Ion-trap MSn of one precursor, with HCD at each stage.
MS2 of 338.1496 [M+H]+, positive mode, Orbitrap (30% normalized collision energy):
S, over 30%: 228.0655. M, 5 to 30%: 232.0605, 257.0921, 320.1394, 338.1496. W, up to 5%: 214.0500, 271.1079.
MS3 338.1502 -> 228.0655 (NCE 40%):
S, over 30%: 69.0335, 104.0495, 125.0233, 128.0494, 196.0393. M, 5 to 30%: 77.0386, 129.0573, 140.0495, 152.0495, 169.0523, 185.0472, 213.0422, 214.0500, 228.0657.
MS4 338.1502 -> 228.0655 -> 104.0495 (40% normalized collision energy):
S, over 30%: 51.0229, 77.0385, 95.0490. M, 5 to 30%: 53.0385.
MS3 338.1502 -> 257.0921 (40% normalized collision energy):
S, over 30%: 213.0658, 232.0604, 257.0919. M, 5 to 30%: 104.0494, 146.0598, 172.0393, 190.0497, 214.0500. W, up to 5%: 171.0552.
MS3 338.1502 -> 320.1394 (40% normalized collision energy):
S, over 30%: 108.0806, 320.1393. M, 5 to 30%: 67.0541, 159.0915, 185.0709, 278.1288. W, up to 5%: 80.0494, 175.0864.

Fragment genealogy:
C19H20N3O3+ -(C6H10N2)-> C13H10NO3+
C19H20N3O3+ -(C5H7N)-> C14H13N2O3+
C19H20N3O3+ -(H2O)-> C19H18N3O2+
{"formula": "C19H19N3O3", "smiles": "COc1cc(=O)n(-c2ccccc2)cc1C(=O)NCCn1cccc1"}
